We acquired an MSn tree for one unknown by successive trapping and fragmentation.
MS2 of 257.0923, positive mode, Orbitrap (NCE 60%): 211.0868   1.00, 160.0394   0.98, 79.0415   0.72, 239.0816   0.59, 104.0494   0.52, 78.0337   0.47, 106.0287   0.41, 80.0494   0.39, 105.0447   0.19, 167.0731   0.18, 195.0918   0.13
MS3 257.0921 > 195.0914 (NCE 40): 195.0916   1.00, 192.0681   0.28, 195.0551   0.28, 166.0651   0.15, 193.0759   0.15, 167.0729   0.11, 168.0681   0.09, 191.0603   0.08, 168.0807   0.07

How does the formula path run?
C14H13N2O3+ -(CH2O3)-> C13H11N2+
Adduct: [M+H]+
Formula: C14H12N2O3
Smiles: Cc1cccc(C(=O)O)c1NC(=O)c1ccncc1
